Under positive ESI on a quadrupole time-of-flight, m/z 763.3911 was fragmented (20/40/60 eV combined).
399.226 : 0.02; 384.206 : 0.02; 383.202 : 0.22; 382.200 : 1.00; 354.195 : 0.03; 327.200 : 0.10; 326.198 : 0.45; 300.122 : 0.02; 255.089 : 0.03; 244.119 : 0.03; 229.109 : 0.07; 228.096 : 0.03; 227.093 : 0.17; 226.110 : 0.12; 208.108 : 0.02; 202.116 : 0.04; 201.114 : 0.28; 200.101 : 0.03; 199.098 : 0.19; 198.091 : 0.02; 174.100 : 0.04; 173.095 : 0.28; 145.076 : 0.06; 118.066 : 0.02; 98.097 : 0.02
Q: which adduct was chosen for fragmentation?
[2M+H]+
Elemental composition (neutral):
C19H23N7O2
Degrees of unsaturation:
12
Structure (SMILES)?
Cc1ccc(-c2nnn(Cc3nc(CC(=O)NC4CCCCC4)no3)n2)cc1
Record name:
N-cyclohexyl-2-(5-{[5-(4-methylphenyl)-2H-1,2,3,4-tetrazol-2-yl]methyl}-1,2,4-oxadiazol-3-yl)acetamide
